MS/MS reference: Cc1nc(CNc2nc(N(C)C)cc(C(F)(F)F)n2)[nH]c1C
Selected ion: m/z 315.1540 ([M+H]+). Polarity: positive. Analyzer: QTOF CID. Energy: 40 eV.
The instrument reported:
m/z 97.077 (Intensität 2.5) [C5H9N2+] 109.077 (Intensität 100.0) [C6H9N2+] 158.052 (Intensität 2.2) [C6H6F2N3+] 187.079 (Intensität 6.9) [C7H9F2N4+] 207.086 (Intensität 40.2) [C7H10F3N4+] 219.086 (Intensität 2.0) [C8H10F3N4+]
CCS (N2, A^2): 169.8
